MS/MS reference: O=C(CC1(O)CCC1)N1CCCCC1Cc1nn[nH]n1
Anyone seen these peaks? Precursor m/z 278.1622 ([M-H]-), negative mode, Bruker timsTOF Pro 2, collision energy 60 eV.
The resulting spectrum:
166.1088(100) [C7H12N5-]
166.1134(43)
106.0655(9) [C7H8N-]
Ion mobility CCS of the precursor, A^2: 168.5
